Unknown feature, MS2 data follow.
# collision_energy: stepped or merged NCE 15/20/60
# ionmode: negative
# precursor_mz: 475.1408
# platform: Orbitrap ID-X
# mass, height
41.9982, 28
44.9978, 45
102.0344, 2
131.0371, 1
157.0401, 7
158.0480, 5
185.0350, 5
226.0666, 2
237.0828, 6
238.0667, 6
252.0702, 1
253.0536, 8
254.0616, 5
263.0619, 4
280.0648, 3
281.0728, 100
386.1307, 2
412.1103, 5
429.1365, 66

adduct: [M+HCOO]-
neutral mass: 430.1441
precursor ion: C25H20FN4O5-
fragments: 429.1365 C24H18FN4O3-; 281.0728 C16H10FN2O2-; 41.9982 CNO-
neutral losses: CH2O2 (formic acid from the adduct) to 429.1365
diagnostic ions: 41.9982 = cyanate
formula: C24H19FN4O3
rdbe: 17
groups: amide; urea; benzene ring; aryl fluoride
smiles: NC(=O)Nc1ccc(CNC(=O)c2ccccc2-c2ncc(-c3ccc(F)cc3)o2)cc1
